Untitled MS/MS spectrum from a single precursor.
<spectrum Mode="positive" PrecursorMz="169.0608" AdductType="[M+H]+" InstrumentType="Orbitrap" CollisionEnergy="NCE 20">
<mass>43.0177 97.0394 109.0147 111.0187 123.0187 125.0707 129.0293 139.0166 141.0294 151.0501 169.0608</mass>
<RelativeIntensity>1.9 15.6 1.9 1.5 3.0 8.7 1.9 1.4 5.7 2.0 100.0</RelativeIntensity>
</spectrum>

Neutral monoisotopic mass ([M+H]+): 169.0608 - 1.0073 = 168.0535 Da
There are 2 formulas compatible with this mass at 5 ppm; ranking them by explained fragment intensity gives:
C7H8N2O3 +0.2 ppm, 92%
C5H10F2N2S +1.5 ppm, 17%
Result: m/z 97.0394 explained (C4H5N2O+, C7H8N2O3); not explained (C5H10F2N2S).
Highest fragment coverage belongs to C7H8N2O3, which deviates by +0.2 ppm and has RDBE 5.
Here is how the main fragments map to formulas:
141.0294 C5H5N2O3+, loss of ethylene (C2H4)
125.0707 C6H9N2O+, loss of carbon dioxide (CO2)
97.0394 C4H5N2O+, loss of C3H4O2
Substructures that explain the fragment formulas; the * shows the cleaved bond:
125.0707 *c1cnn2c1OCCC2
Verdict: 6,7-DIHYDRO-5H-PYRAZOLO[5,1-B][1,3]OXAZINE-3-CARBOXYLIC ACID, formula C7H8N2O3, SMILES O=C(O)c1cnn2c1OCCC2.
